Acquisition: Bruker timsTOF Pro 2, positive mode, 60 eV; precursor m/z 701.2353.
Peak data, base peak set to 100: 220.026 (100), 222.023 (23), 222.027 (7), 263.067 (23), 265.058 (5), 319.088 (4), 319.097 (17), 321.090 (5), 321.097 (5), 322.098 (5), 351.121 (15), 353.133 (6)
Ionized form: [2M+H]+. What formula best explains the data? C16H19ClN4O3. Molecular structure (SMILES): COCC1CN(C(=O)c2nn(-c3cccc(Cl)c3)nc2C)CCO1. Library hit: 4-[2-(3-chlorophenyl)-5-methyl-2H-1,2,3-triazole-4-carbonyl]-2-(methoxymethyl)morpholine.
